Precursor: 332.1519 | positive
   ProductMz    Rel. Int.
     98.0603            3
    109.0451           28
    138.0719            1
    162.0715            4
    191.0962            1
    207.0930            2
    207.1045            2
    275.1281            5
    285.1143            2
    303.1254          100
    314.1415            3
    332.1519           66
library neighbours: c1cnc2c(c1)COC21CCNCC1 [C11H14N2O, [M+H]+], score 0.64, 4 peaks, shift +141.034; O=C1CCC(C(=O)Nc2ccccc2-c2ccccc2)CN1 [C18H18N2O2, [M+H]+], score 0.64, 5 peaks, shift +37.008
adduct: [M+H]+
candidate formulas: C16H18FN5O2 (+0.5 ppm), C9H26N5O4PS (+0.9 ppm), C11H21F4N5S (-2.3 ppm), C13H19F2N5O3 (-2.9 ppm); 42 CHNOPSFCl formulas within 10 ppm
formula: C16H18FN5O2
fragments: 303.1254 C15H16FN4O2+; 275.1281 C14H16FN4O+; 109.0451 C7H6F+
smiles: Cc1c(NC(=O)C2(C)CNC(=O)C2)nnn1Cc1ccccc1F
name: N-{1-[(2-fluorophenyl)methyl]-5-methyl-1H-1,2,3-triazol-4-yl}-3-methyl-5-oxopyrrolidine-3-carboxamide
instrument: Bruker timsTOF Pro 2
collision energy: 20 eV
ccs: 178.1
